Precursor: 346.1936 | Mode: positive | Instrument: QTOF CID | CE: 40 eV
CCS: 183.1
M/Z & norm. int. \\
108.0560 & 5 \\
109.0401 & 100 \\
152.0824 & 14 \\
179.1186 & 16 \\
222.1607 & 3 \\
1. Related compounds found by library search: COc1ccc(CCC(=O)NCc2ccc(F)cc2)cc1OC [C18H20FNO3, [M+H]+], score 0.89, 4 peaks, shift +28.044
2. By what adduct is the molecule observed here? [M+H]+
3. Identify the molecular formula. C19H24FN3O2
4. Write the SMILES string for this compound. CCC(CC)n1nc(C(=O)N2CCOc3ccc(F)cc3C2)cc1C
